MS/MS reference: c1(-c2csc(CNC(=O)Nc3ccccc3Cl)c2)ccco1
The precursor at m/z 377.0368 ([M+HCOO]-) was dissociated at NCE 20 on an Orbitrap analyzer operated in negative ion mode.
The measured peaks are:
44.998: 6
126.011: 100 (C6H5ClN-)
204.012: 7 (C10H6NO2S-)
331.030: 33 (C16H12ClN2O2S-)
